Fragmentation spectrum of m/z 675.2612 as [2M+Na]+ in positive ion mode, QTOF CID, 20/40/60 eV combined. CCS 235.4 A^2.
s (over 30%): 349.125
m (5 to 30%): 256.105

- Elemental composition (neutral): C15H17F3N4O
- Parent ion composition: C30H34F6N8NaO2+
